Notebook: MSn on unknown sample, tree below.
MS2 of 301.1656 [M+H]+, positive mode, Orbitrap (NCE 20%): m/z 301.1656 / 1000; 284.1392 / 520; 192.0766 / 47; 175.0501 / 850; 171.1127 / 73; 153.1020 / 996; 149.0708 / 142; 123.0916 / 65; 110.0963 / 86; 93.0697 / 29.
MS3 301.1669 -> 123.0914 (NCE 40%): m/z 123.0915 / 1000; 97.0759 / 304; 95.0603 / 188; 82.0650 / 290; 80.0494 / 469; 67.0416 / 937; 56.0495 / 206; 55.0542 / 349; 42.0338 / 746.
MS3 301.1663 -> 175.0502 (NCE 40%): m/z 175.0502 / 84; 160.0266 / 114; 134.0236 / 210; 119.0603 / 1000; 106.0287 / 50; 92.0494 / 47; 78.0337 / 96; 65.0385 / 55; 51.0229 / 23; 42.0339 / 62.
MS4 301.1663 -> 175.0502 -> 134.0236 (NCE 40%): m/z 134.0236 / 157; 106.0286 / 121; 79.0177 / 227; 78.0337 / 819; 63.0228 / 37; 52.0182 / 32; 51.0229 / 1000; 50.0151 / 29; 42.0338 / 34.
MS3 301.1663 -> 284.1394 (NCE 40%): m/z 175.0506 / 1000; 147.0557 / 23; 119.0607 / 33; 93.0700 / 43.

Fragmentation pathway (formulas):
C16H21N4O2+ -(C9H10N2O2)-> C7H11N2+
C16H21N4O2+ -(C7H14N2)-> C9H7N2O2+ -(C2H3N)-> C7H4NO2+
C16H21N4O2+ -(H3N)-> C16H18N3O2+
Proposed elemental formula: C16H20N4O2. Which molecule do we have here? 2-[3-(1-methyl-1H-pyrazol-4-yl)furan-2-carbonyl]-octahydrocyclopenta[c]pyrrol-3a-amine. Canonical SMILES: c1coc(C(=O)N2CC3CCCC3(N)C2)c1-c1cnn(C)c1.
